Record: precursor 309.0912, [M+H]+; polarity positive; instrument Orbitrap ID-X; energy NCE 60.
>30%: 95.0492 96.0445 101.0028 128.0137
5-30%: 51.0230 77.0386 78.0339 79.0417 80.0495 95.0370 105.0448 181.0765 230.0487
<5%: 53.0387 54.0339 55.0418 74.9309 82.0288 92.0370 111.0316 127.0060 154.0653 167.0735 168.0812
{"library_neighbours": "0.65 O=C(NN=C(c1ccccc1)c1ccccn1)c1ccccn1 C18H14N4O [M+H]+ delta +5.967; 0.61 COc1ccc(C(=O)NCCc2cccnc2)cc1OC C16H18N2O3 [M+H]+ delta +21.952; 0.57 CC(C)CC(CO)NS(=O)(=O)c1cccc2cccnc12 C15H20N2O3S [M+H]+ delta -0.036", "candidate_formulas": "C14H13F5O2 (+1.1 ppm), C17H13ClN4 (+3.4 ppm), C12H18FO6P (+4.6 ppm); 33 CHNOPSFCl formulas within 5 ppm", "formula": "C17H13ClN4", "precursor_ion": "C17H14ClN4+", "fragments": "181.0765 C12H9N2+, 128.0137 C5H5ClN2+, 79.0417 C5H5N+", "smiles": "Clc1ccc(NN=C(c2ccccc2)c2ccccn2)nc1", "name": "JIB 04"}
